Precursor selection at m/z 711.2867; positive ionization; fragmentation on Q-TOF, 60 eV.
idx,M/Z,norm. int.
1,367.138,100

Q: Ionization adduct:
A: [2M+Na]+
Q: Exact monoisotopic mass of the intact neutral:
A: 344.1485
Q: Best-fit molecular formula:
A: C17H20N4O4
Q: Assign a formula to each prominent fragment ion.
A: 367.138 C17H20N4NaO4+
